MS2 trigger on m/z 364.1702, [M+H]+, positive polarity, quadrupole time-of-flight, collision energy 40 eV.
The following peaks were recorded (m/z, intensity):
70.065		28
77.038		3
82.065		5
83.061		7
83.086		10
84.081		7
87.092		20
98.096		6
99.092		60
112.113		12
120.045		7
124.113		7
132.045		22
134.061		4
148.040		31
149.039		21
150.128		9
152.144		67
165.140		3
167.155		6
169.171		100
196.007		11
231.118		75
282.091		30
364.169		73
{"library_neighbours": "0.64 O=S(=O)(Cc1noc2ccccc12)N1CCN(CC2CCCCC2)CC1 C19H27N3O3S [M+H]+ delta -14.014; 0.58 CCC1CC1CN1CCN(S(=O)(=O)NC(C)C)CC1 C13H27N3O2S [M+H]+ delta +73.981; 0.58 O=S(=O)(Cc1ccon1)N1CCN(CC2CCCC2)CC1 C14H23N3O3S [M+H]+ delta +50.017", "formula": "C18H25N3O3S", "smiles": "O=S(=O)(Cc1noc2ccccc12)NC1CCN(CC2CCCC2)C1"}
